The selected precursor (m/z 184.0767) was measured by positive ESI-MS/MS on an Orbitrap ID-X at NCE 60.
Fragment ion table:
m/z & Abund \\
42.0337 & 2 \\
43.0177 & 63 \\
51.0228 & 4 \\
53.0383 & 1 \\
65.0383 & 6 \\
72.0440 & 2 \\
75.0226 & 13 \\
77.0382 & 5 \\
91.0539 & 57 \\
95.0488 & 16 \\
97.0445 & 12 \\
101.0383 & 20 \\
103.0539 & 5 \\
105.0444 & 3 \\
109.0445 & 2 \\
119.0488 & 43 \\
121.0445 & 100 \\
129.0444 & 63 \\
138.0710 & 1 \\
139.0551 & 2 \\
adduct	[M+H]+
formula	C9H10FNO2
smiles	CC(N)(C(=O)O)c1ccccc1F
